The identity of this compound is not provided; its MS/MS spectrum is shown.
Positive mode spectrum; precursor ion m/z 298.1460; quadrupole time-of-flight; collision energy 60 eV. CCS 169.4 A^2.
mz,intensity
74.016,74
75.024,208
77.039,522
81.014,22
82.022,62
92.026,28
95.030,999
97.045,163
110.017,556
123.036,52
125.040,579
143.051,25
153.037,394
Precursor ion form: [M+H]+. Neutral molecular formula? C15H20FNO4. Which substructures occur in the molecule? amide, alcohol, methoxy, benzene ring, piperidine, aryl fluoride. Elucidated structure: COc1cc(C(=O)N2CCC(OCCO)CC2)ccc1F. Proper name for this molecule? 2-{[1-(4-fluoro-3-methoxybenzoyl)piperidin-4-yl]oxy}ethan-1-ol.
